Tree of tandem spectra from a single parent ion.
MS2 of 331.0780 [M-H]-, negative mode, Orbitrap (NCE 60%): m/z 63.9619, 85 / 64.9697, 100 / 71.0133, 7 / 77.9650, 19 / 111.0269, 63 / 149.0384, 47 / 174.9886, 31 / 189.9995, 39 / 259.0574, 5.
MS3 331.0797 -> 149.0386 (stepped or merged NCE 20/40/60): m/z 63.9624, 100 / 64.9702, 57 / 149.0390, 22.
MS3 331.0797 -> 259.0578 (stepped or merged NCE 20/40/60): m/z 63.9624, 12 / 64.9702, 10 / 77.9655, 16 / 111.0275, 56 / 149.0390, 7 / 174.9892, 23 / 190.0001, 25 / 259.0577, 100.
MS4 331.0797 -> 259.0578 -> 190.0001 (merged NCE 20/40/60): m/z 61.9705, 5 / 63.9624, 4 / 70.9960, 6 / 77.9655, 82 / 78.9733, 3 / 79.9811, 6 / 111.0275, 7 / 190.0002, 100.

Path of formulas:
C13H19N2O4S2- -(C9H10O2S)-> C4H9N2O2S-
C13H19N2O4S2- -(C3H4O2)-> C10H15N2O2S2- -(C4H7N)-> C6H8NO2S2-
1. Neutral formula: C13H20N2O4S2
2. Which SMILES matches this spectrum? C(CC(=O)O)N1CCN(S(=O)(=O)c2sc(C)cc2C)CC1
